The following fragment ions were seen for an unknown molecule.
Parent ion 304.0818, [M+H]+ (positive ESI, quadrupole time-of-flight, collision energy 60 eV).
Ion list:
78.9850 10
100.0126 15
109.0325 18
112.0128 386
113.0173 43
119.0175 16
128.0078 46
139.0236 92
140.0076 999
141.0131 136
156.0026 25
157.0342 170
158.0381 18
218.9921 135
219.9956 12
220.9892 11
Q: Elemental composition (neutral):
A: C13H15F2NO3S
Q: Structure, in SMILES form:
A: CS(=O)(=O)c1ccc(F)c(C(=O)NC2CCCC2)c1F
